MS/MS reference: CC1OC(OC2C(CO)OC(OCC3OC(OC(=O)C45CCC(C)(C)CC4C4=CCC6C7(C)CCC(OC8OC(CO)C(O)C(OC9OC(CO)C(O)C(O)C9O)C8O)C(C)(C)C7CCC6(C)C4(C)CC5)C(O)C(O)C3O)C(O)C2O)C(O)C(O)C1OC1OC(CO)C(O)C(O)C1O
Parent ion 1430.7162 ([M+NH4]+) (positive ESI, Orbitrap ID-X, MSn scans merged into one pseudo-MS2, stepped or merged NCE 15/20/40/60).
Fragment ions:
+++, 30-100%: 83.049	85.028 [C4H5O2+]	129.055 [C6H9O3+]	273.097 [C12H17O7+]	309.119 [C12H21O9+]	325.113 [C12H21O10+] | ++, 5-30%: 55.054 [C4H7+]	71.049 [C4H7O+]	111.044	439.357	471.172 [C18H31O14+]
